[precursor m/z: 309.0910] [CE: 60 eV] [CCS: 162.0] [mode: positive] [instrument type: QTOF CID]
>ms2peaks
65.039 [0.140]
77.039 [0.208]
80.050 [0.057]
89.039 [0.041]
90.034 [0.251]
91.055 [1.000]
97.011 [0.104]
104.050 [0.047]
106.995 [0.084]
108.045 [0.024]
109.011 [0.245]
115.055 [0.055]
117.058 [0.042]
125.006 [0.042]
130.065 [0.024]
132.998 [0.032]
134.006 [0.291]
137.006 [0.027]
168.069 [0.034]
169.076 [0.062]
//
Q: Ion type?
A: [M+H]+
Q: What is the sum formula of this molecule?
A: C14H16N2O4S
Q: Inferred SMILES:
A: COCc1ccccc1S(=O)(=O)Nc1nocc1C1CC1
